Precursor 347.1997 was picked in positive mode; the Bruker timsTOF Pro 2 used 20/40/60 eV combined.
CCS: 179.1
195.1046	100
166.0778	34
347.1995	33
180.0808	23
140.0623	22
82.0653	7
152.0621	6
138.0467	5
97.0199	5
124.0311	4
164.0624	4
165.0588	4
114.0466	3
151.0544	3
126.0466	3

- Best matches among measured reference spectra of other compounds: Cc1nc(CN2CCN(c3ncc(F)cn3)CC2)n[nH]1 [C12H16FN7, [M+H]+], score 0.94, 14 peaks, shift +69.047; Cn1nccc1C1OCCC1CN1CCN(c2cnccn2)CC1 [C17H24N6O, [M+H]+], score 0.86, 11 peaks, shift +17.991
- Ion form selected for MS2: [M+H]+
- Formulas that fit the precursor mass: C17H23FN6O (+2.0 ppm), C11H25F3N6O3 (-4.6 ppm), C20H22N6 (+5.3 ppm); 37 CHNOPSFCl formulas within 10 ppm
- Write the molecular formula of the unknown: C17H23FN6O
- Annotate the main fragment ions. 195.1046 C9H12FN4+; 166.0778 C8H9FN3+; 152.0621 C7H7FN3+; 140.0623 C6H7FN3+; 82.0653 C5H8N+
- Ring/double-bond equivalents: 9
- Molecular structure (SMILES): C1CC(CN2CCN(c3ncc(F)cn3)CC2)C(c2ccnn2C)O1
- Which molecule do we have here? 5-fluoro-2-(4-{[(2R,3S)-2-(1-methyl-1H-pyrazol-5-yl)oxolan-3-yl]methyl}piperazin-1-yl)pyrimidine
